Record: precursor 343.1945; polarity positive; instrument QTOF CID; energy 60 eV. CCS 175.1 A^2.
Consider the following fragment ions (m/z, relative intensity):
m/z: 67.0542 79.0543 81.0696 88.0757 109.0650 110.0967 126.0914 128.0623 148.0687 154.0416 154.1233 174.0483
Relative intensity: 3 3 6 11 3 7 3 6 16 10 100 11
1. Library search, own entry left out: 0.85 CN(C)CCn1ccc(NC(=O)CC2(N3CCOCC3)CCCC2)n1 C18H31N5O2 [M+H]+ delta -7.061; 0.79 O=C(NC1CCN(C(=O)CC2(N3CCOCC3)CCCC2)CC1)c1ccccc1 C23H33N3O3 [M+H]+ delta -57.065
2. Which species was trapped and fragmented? [M+H]+
3. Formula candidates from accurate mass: C16H24F2N4O2 (+1.4 ppm), C14H30O9 (-5.1 ppm), C11H22F4N8 (-9.2 ppm); 41 CHNOPSFCl formulas within 10 ppm
4. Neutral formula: C16H24F2N4O2
5. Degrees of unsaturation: 6
6. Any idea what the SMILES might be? O=C(CC1(N2CCOCC2)CCCC1)Nc1ccn(CC(F)F)n1
